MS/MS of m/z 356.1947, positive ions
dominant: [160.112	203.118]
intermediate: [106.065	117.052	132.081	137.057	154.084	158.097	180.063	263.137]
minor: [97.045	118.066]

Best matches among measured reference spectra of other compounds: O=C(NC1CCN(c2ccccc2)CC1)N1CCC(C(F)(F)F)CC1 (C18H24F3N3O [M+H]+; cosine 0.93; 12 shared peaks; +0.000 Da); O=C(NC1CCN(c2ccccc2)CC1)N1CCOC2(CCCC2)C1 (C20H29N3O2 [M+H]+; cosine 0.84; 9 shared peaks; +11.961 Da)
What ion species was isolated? [M+H]+
State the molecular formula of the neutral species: C18H24F3N3O
Precursor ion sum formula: C18H25F3N3O+
How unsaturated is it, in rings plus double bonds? 7
What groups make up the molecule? aniline nitrogen; urea; benzene ring; piperidine; trifluoromethyl
Best-matching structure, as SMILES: O=C(NC1CCN(c2ccccc2)CC1)N1CCCC(C(F)(F)F)C1
Which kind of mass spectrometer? Bruker timsTOF Pro 2
CE: 40 eV
CCS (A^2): 179.8
